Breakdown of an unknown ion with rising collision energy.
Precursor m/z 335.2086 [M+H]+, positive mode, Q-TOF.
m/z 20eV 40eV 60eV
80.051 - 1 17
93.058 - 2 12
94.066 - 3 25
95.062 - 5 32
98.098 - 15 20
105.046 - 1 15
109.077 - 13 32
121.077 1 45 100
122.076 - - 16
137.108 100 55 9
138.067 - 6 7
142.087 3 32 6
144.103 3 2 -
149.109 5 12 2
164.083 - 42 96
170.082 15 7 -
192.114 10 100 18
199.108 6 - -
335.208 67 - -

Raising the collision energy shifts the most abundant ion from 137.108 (C8H13N2+) to 121.077 (C7H9N2+).
What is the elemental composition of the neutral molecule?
C17H26N4O3
Inferred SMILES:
CC1CC(C(=O)O)CN(C(=O)NCc2c(C3CCC3)cnn2C)C1
